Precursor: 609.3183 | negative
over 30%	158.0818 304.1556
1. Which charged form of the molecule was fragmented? [2M-H]-
2. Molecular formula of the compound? C17H23NO4
3. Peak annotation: 304.1556 C17H22NO4-, 158.0818 C7H12NO3-
4. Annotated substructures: carboxylic acid; amide; benzene ring
5. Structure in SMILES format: CCc1ccc(CC(=O)N(CC(=O)O)C2CCOCC2)cc1
6. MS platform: Bruker timsTOF Pro 2
7. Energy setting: 20/40/60 eV combined
8. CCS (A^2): 247.8
